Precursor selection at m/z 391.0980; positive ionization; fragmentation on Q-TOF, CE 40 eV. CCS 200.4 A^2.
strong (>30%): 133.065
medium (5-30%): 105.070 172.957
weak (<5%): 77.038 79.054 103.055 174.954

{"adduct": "[M+H]+", "candidate_formulas": "C20H20Cl2N2O2 (+1.4 ppm), C13H24FO8PS (-1.6 ppm), C12H24Cl2N4O4S (+3.1 ppm), C16H18ClF3N4S (+3.7 ppm); 185 CHNOPSFCl formulas within 10 ppm", "formula": "C20H20Cl2N2O2", "fragments": "172.957 C7H3Cl2O+; 133.065 C9H9O+; 105.070 C8H9+; 103.055 C8H7+; 79.054 C6H7+", "groups": "amide, benzene ring, piperazine, aryl chloride", "smiles": "CCc1ccc(C(=O)N2CCN(C(=O)c3ccc(Cl)c(Cl)c3)CC2)cc1"}
